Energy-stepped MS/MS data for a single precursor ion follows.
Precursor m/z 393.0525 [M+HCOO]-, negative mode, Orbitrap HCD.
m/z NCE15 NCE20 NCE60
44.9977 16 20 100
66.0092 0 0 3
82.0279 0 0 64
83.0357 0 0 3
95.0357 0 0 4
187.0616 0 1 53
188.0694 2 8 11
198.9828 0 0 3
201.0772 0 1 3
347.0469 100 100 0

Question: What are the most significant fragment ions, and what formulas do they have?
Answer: 347.0469 C16H13Cl2N4O-; 82.0279 C2H2N4-
Question: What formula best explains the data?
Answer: C16H14Cl2N4O
Question: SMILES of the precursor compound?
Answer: Clc1cccc(Cl)c1COc1cccc(CNc2ncn[nH]2)c1
Question: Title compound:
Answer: N-{3-[(2,6-dichlorobenzyl)oxy]benzyl}-4H-1,2,4-triazol-3-amine
